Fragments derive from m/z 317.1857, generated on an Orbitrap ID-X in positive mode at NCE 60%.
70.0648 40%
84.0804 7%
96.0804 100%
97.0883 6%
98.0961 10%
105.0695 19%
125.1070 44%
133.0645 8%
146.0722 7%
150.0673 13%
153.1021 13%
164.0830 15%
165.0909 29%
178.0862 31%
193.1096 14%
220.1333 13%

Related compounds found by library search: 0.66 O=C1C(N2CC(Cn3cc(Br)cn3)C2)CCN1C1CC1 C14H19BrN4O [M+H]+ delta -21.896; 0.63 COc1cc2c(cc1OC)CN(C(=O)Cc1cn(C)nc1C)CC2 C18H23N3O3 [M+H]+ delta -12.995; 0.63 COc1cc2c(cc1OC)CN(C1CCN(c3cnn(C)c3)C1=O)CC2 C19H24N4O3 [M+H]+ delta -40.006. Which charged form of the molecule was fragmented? [M+H]+. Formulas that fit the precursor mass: C16H26F2N2S (-0.2 ppm), C8H22F2N8O3 (+0.4 ppm), C18H24N2O3 (-0.9 ppm), C10H26ClFN6O2 (-1.8 ppm), C13H27F3N2OS (-3.8 ppm); 15 CHNOPSFCl formulas within 5 ppm. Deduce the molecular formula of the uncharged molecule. C18H24N2O3. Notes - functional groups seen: lactam; methoxy; tertiary amine; benzene ring. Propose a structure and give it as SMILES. COc1cc2c(cc1OC)CN(C1CCN(C3CC3)C1=O)CC2. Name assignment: 1-cyclopropyl-3-(6,7-dimethoxy-1,2,3,4-tetrahydroisoquinolin-2-yl)pyrrolidin-2-one.
